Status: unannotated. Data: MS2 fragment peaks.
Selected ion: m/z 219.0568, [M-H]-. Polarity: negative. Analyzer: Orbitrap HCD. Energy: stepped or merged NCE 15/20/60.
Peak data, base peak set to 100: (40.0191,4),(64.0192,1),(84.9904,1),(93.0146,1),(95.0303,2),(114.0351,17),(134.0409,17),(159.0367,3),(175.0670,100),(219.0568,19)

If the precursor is [M-H]-, then M = 219.0568 + 1.0073 = 220.0641 Da.
Note: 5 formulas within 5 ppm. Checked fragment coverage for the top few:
C6H10ClFN6 +0.6 ppm, 17%
C14H8N2O +1.9 ppm, 15%
C11H9FN2O2 -3.3 ppm, 99%
Under C11H9FN2O2, m/z 175.0670 reads as C10H8FN2-; under C6H10ClFN6 it has no valid formula.
Best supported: C11H9FN2O2, mass error -3.3 ppm, RDBE 8.
Interpreting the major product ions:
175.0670 C10H8FN2-, loss of carbon dioxide (CO2)
159.0367 C9H4FN2-, loss of C2H4O2
Candidate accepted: Cc1nn(-c2cccc(F)c2)cc1C(=O)O, C11H9FN2O2.
